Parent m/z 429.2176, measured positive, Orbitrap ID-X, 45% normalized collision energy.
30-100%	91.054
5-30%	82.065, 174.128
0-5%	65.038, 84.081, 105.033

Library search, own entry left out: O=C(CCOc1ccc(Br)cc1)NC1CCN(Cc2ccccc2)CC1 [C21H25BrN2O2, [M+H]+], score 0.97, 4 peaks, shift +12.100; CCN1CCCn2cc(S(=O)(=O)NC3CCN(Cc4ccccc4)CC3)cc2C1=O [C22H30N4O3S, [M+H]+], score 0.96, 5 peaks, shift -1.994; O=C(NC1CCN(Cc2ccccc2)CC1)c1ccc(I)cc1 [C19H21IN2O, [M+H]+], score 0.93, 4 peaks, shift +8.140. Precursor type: [M+H]+. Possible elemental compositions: C12H29F5N8OS (-0.5 ppm), C27H28N2O3 (+0.8 ppm), C19H29F5N2O3 (+1.1 ppm); 60 CHNOPSFCl formulas within 5 ppm. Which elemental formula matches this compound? C27H28N2O3. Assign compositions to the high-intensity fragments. 174.128 C12H16N+; 91.054 C7H7+; 82.065 C5H8N+. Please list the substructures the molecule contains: amide; ketone; tertiary amine; benzene ring; piperidine. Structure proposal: c1cccc(C(=O)c2ccc(OCC(=O)NC3CCN(Cc4ccccc4)CC3)cc2)c1. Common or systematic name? AdipoRon.
